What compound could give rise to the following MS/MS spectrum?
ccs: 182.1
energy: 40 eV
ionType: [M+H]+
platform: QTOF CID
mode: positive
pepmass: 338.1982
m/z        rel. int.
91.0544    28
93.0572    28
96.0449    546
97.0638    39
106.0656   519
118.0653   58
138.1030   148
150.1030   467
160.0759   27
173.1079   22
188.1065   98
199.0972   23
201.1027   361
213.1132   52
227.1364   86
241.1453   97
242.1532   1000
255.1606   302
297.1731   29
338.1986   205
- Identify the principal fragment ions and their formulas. 150.1030 C8H12N3+; 106.0656 C7H8N+; 96.0449 C5H6NO+
- The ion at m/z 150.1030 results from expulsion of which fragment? C11H12N2O
- Class-specific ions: 91.0544 = benzyl/tropylium
- Proposed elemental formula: C19H23N5O
- Enter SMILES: Cc1cc(CNc2ccc(Cc3nnc4n3CCCCC4)cc2)on1
